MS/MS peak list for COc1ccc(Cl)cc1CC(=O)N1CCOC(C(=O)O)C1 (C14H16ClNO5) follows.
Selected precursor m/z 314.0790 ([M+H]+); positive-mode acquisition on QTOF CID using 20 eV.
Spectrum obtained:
86.0605=0.13
132.0661=0.94
155.0265=1.00
268.0739=0.08
314.0797=0.71
Ion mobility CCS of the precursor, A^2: 167.0
